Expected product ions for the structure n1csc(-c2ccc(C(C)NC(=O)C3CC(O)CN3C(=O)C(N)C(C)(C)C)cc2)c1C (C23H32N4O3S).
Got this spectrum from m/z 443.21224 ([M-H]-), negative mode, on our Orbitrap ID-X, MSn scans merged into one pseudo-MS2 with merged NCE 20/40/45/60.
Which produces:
(41.99831,2)
(66.03462,4)
(68.05028,9)
(129.10309,7)
(130.08719,9)
(171.11331,3)
(174.03773,13)
(181.13429,36)
(225.12340,4)
(243.05795,2)
(273.10568,4)
(312.11613,9)
(328.10985,3)
(330.12658,31)
(425.19907,2)
(443.21060,100)
